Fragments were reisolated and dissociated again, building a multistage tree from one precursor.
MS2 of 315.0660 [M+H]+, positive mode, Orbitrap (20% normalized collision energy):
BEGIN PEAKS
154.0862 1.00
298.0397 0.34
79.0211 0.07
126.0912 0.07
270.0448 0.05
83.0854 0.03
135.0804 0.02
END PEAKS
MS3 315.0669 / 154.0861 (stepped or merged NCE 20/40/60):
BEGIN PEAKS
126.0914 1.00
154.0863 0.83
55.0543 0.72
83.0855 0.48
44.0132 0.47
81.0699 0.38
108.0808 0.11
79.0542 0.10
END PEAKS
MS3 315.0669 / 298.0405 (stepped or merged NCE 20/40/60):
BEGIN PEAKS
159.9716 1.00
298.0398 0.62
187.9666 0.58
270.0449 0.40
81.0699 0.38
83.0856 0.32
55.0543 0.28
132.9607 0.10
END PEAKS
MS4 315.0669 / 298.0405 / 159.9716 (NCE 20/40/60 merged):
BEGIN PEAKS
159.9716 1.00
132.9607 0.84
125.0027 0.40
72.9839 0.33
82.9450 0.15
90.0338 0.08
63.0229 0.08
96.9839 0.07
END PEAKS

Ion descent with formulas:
C14H17Cl2N2O2+, minus C6H5Cl2N gives C8H12NO2+
C14H17Cl2N2O2+, minus H3N gives C14H14Cl2NO2+, minus C8H10O2 gives C6H4Cl2N+
formula: C14H16Cl2N2O2
name: Lu AF21934
smiles: NC(=O)C1CCCCC1C(=O)Nc1ccc(Cl)c(Cl)c1
